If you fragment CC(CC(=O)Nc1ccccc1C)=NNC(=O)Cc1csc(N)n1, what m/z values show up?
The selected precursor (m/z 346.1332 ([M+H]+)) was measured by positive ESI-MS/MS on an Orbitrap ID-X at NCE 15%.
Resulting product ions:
x <- c(99.055, 141.012, 188.118, 239.060, 328.123, 346.133)
int <- c(2, 100, 15, 83, 6, 11)
ann <- c("C4H7N2O+", "C5H5N2OS+", "C11H14N3+", "C9H11N4O2S+", "C16H18N5OS+", "C16H20N5O2S+")
